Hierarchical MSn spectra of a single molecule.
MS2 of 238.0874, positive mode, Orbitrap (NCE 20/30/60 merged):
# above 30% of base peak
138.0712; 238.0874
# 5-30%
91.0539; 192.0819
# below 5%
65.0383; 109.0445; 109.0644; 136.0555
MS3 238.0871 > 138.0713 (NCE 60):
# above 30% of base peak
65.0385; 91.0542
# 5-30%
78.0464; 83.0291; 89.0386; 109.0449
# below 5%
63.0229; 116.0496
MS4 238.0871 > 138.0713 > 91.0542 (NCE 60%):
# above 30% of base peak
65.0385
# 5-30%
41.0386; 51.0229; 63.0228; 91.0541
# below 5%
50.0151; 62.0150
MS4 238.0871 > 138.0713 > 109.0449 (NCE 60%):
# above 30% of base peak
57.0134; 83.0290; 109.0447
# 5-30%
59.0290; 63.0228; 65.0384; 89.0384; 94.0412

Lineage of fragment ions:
C12H13FNO3+ -(C4H4O3)-> C8H9FN+ -(CH2FN)-> C7H7+
C12H13FNO3+ -(C4H4O3)-> C8H9FN+ -(CH3N)-> C7H6F+
Adduct: [M+H]+. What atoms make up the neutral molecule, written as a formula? C12H12FNO3. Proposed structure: Cc1ccc(N2CC(C(=O)O)CC2=O)c(F)c1.
